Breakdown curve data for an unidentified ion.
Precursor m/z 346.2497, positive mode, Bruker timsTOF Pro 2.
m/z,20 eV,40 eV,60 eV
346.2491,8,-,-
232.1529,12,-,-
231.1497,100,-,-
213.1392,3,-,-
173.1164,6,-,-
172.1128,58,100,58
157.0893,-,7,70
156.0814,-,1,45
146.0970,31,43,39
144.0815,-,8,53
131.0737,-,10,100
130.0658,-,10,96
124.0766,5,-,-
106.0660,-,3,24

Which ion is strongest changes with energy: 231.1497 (C14H19N2O+) at the low end, 131.0737 (C9H9N+) at the high end.
{"adduct": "[M+H]+", "fragments": "231.1497 C14H19N2O+; 172.1128 C12H14N+; 157.0893 C11H11N+; 156.0814 C11H10N+; 146.0970 C10H12N+; 144.0815 C10H10N+; 131.0737 C9H9N+; 130.0658 C9H8N+", "formula": "C20H31N3O2", "smiles": "CC(=O)N1CCC(Nc2ccccc2CN2CC(C)OC(C)C2)CC1", "name": "1-[4-({2-[(2,6-dimethylmorpholin-4-yl)methyl]phenyl}amino)piperidin-1-yl]ethan-1-one"}
